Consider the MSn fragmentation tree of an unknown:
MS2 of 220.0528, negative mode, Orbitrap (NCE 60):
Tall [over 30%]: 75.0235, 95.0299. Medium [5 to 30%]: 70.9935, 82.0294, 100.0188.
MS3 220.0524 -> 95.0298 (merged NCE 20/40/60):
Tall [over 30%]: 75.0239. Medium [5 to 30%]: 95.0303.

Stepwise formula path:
C10H7FN3O2- -(C4H3N3O2)-> C6H4F-
Which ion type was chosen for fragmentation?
[M-H]-
Molecular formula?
C10H8FN3O2
Putative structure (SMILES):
O=C(O)c1cn(Cc2cccc(F)c2)nn1
